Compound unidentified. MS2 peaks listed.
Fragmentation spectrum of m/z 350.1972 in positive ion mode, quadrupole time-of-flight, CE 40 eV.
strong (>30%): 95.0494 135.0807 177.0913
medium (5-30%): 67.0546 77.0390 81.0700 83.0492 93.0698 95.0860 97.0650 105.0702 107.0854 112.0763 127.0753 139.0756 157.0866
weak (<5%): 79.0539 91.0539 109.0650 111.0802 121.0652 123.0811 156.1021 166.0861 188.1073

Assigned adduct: [M+H]+. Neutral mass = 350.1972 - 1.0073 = 349.1899 Da.
Mass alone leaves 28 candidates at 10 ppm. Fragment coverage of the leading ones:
C12H27N7O3S +0.9 ppm, 84%
C19H27NO5 +2.9 ppm, 100%
C17H24FN5O2 -4.2 ppm, 99%
C18H28N3O2P -5.7 ppm, 99%
C19H28ClN3O -6.2 ppm, 90%
The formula C19H27NO5 best accounts for the observed fragments, at +2.9 ppm and RDBE 7.
MS2 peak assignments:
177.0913 C11H13O2+, loss of C8H15NO3
139.0756 C8H11O2+, loss of C11H17NO3
135.0807 C9H11O+, loss of C10H17NO4
127.0753 C7H11O2+, loss of C12H17NO3
105.0702 C8H9+, loss of C11H19NO5
97.0650 C6H9O+, loss of C13H19NO4
95.0494 C6H7O+, loss of C13H21NO4
83.0492 C5H7O+, loss of C14H21NO4
67.0546 C5H7+, loss of C14H21NO5
So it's Cc1cccc(OCCC(=O)NCC(C(=O)O)C2CCOCC2)c1C, which fits C19H27NO5.
